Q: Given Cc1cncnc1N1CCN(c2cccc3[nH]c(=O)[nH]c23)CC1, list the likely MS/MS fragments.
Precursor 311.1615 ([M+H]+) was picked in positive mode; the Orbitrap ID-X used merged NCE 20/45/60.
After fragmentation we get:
dominant: m/z 136.0868 [C7H10N3+],311.1616 [C16H19N6O+]
intermediate: m/z 44.0494 [C2H6N+],93.0445 [C5H5N2+],109.0758,134.0473 [C7H6N2O+],162.1025 [C9H12N3+],176.0820 [C9H10N3O+]
minor: m/z 66.0336 [C4H4N+],92.0492,95.0602 [C5H7N2+],131.0602 [C8H7N2+],134.0711 [C7H8N3+],148.0504 [C7H6N3O+],174.0664 [C9H8N3O+],202.0974 [C11H12N3O+]
